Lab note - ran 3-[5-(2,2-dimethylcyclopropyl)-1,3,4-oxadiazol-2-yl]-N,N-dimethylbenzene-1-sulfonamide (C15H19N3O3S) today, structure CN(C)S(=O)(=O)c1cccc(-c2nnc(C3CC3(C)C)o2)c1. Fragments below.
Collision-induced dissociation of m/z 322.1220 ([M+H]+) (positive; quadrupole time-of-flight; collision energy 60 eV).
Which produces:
mass/charge	RA (%)	assignment
105.0343	100
77.0394	57	C6H5+
97.0656	35
76.0319	33	C6H4+
104.0263	32
118.0532	32	C7H6N2+
108.0817	25
75.0239	22	C6H3+
CCS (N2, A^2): 181.7
